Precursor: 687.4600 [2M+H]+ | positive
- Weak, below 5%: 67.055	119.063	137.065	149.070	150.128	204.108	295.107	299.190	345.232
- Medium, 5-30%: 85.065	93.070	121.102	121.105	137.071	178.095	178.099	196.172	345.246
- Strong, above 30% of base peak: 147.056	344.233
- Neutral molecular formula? C20H29N3O2
- Suggested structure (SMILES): C1(OCC)CC(N(C)C(=O)c2cnc(C3CC3)nc2)C12CCCCC2
- Instrument: Bruker timsTOF Pro 2
- CE: 60 eV
- Collision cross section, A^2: 277.9
